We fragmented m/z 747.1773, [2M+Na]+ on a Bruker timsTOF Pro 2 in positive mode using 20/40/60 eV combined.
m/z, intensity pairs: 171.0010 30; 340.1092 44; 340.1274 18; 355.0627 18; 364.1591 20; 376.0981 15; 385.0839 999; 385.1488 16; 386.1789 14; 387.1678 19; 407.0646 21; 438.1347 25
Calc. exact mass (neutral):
362.0936
Formula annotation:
C17H18N2O5S
Structure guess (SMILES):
COc1ccc(NC(=O)NC2CS(=O)(=O)c3ccccc32)cc1OC
